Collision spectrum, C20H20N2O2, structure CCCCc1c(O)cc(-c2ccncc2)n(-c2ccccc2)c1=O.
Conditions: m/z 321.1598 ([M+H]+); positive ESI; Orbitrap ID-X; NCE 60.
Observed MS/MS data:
173.0708;0.196 [C10H9N2O+] 185.0709;0.469 [C11H9N2O+] 221.1074;0.577 [C15H13N2+] 223.0866;0.876 [C14H11N2O+] 249.1023;0.355 [C16H13N2O+]
250.1100;1.000 [C16H14N2O+] 277.0975;0.423 [C17H13N2O2+] 278.1053;0.227 [C17H14N2O2+]
